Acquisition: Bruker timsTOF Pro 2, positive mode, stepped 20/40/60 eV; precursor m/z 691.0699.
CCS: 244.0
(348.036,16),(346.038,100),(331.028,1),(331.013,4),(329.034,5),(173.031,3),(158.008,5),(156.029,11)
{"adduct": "[2M+H]+", "neutral_mass": "345.0305", "formula": "C14H13F2NO3S2", "groups": "aniline nitrogen, sulfonamide, benzene ring, aryl fluoride", "smiles": "Cc1cc(S(=O)(=O)Nc2ccc(S(C)=O)c(F)c2)ccc1F"}
